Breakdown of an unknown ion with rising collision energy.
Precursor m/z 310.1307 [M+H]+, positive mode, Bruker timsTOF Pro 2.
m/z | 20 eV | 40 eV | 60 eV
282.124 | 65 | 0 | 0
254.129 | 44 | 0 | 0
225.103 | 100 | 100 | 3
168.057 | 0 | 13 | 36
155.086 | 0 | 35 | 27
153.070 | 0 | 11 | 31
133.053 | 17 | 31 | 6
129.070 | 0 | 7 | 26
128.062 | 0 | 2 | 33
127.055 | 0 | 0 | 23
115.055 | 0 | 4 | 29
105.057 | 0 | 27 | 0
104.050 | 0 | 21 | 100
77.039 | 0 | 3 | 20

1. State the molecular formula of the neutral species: C16H15N5O2
2. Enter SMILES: Cc1cccc(Oc2ccc(NC(=O)Cn3cnnn3)cc2)c1
